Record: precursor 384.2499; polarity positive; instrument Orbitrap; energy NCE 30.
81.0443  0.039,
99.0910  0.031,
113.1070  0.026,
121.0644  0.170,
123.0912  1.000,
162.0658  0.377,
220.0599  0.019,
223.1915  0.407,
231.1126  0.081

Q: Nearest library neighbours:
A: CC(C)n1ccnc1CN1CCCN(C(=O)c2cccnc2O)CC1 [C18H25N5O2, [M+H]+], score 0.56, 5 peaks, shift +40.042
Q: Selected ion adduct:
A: [M+H]+
Q: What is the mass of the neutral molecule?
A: 383.2434
Q: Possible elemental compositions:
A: C20H29N7O (-1.9 ppm), C14H34ClN7O3 (+3.8 ppm), C17H30FN7O2 (-4.9 ppm); 18 CHNOPSFCl formulas within 5 ppm
Q: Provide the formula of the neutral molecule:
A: C20H29N7O
Q: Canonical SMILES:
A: CCCn1cc(CN2CCCN(C(=O)Nc3ccc(C4CC4)nn3)CC2)cn1
